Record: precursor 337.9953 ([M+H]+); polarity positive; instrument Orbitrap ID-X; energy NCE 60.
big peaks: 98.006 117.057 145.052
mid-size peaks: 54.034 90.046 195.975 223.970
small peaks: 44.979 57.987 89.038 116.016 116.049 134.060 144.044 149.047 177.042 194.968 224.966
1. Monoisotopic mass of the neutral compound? 336.9884
2. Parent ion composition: C13H13BrN3OS+
3. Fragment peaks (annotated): 223.970 C9H7BrNO+; 195.975 C8H7BrN+; 194.968 C8H6BrN+; 145.052 C9H7NO+; 117.057 C8H7N+; 116.049 C8H6N+; 98.006 C4H4NS+
4. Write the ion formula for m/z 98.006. C4H4NS+
5. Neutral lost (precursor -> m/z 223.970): C4H6N2S
6. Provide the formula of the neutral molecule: C13H12BrN3OS
7. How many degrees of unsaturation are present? 9
8. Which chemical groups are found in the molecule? amide; pyridine; thiazole; aryl bromide
9. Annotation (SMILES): O=C(NCc1nccs1)c1cc(Br)cnc1C1CC1
